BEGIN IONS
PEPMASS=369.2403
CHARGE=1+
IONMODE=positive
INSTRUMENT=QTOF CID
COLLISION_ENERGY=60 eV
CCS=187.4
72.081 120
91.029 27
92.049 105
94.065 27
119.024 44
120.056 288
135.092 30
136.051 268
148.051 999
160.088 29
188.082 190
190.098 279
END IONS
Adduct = [M+H]+
Formula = C20H28N6O
Precursor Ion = C20H29N6O+
Smiles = CN(C)CCN(Cc1cccnc1)C(=O)Nc1cccnc1N1CCCC1
